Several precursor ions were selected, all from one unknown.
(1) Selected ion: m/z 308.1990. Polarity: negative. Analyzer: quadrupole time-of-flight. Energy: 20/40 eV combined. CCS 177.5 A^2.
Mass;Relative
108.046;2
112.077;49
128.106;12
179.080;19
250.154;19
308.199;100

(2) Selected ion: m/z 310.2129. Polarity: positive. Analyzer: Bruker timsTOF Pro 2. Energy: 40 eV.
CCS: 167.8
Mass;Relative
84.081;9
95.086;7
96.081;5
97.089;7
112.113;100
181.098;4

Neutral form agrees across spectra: 309.2063 from 308.1990 as [M-H]-, 309.2056 from 310.2129 as [M+H]+.
Formula	C16H27N3O3
Fragments	from the [M-H]- precursor, 250.154 C13H20N3O2-; 112.077 C6H10NO-
Name	N-[3-(3,5-dimethyl-1,2-oxazol-4-yl)propyl]-2-(2-hydroxypropan-2-yl)pyrrolidine-1-carboxamide
Smiles	Cc1noc(C)c1CCCNC(=O)N1CCCC1C(C)(C)O
